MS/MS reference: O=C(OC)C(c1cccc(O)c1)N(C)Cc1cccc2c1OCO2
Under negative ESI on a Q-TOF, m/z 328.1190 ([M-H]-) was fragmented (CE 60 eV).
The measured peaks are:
S (> 30 %): 106.0431, 118.0291, 133.0293. M (5–30 %): 77.0392, 91.0217, 119.0506, 121.0299, 131.0390, 132.0478, 134.0603, 146.0235, 210.0931, 224.0805. W (≤ 5 %): 131.0490, 144.0461, 180.0598.
CCS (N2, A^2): 179.5
